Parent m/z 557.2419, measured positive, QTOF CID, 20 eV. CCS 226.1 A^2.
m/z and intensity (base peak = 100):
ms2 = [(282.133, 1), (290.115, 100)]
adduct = [2M+Na]+
formula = C17H17NO2
fragments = 290.115 C17H17NNaO2+
rdbe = 10
